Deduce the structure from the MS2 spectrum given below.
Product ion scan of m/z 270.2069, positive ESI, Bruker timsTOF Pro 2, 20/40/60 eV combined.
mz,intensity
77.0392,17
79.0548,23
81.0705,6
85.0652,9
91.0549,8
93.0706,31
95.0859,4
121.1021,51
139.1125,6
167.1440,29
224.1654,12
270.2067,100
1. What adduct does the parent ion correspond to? [M+H]+
2. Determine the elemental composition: C15H27NO3
3. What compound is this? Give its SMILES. CCOC1CC(N(C)CCC(=O)O)C12CCCCC2
